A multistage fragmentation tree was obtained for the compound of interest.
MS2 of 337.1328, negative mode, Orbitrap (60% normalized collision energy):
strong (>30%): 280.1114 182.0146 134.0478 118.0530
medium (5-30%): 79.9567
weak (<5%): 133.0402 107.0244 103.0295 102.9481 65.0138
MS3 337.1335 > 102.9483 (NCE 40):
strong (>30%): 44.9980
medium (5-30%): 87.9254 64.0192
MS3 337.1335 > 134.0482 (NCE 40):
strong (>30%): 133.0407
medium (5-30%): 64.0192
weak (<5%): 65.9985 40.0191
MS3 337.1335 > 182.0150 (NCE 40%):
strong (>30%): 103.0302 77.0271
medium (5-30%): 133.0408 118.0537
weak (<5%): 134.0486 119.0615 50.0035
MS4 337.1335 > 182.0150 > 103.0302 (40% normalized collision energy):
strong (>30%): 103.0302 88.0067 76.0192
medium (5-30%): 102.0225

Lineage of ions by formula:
C15H21N4O3S- -(C8H15N2O)-> C7H6N2O2S-
Adduct: [M-H]-
Formula: C15H22N4O3S
Smiles: Cc1[nH]c(C)c(-c2nnc(C)o2)c1S(=O)(=O)N1CCCC(C)C1
